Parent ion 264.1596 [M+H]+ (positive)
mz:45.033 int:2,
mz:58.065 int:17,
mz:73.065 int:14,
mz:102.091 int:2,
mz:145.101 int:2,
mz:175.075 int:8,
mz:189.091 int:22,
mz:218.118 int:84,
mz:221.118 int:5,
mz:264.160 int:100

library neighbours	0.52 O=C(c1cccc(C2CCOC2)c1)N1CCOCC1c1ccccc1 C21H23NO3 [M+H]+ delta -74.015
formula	C15H21NO3
neutral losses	C2H6O (ethanol) to 218.118
smiles	CCOC1CCNC(c2ccc(C(=O)OC)cc2)C1
instrument	Orbitrap ID-X
collision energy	NCE 15
